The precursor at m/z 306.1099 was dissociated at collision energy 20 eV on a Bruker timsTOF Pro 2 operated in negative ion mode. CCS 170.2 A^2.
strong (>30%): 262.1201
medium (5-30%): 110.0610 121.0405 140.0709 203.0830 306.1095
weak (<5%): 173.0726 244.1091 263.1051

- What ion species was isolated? [M-H]-
- Write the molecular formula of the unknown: C14H17N3O5
- Putative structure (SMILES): NC(=O)CC1(NC(=O)c2cccc(C(=O)O)n2)CCOCC1
